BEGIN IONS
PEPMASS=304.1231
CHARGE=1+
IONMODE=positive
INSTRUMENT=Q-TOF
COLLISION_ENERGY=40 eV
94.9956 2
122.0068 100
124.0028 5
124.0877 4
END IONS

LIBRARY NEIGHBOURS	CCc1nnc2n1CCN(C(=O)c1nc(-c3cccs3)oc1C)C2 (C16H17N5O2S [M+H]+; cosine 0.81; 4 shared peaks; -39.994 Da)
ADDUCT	[M+H]+
CANDIDATE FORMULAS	C14H17N5OS (+1.5 ppm), C9H21NO10 (-2.4 ppm), C13H19ClFN3O2 (+2.8 ppm), C8H19F2N5O3S (-6.1 ppm); 35 CHNOPSFCl formulas within 10 ppm
FORMULA	C14H17N5OS
SMILES	CCn1cnnc1C1CN(Cc2cc(C#N)cs2)CCO1
